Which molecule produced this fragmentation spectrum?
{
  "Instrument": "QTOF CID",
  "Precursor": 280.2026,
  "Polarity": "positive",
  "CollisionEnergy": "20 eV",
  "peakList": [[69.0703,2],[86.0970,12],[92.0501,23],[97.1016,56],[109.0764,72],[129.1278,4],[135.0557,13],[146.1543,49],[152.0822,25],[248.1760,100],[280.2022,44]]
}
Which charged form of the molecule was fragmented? [M+H]+
State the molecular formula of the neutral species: C15H25N3O2
Structure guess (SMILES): COCCC(NC(=O)NCc1cccnc1)C(C)(C)C
